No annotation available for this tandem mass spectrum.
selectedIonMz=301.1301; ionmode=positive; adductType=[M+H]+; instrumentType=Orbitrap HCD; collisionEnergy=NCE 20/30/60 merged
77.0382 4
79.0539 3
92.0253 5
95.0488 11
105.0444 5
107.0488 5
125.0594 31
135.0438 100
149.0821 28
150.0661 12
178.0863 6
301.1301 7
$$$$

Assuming [M+H]+, subtracting the adduct gives 301.1301 - 1.0073 = 300.1228 Da for the neutral.
18 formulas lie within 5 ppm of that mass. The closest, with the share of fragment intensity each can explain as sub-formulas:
C12H17FN4O4 -1.9 ppm, 100%
C15H16N4O3 +1.9 ppm, 100%
C10H17ClN8O +4.8 ppm, 100%
Tie-break: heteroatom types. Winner C15H16N4O3 (+1.9 ppm, RDBE 10); runner-up C12H17FN4O4 needs more element kinds.
Diagnostic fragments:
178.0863 C10H12NO2+, loss of C5H5N3O
150.0661 C7H8N3O+, loss of C8H9NO2
149.0821 C7H9N4+, loss of C8H8O3
135.0438 C8H7O2+, loss of C7H10N4O; methylenedioxybenzyl or methoxybenzoyl
107.0488 C7H7O+, loss of C8H10N4O2
95.0488 C6H7O+, loss of C9H10N4O2
77.0382 C6H5+, loss of C9H12N4O3; phenyl
This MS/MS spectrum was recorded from COc1cccc(C(=O)NCCNC(=O)c2cnccn2)c1, which has the formula C15H16N4O3.
